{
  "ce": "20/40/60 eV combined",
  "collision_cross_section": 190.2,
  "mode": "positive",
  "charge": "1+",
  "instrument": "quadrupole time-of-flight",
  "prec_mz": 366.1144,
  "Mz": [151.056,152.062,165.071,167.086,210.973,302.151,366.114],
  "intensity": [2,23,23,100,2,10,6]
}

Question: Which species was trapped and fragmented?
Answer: [M+Na]+
Question: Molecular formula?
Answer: C19H21NO3S
Question: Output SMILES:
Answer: O=C(CS(=O)(=O)C(c1ccccc1)c1ccccc1)N1CCCC1
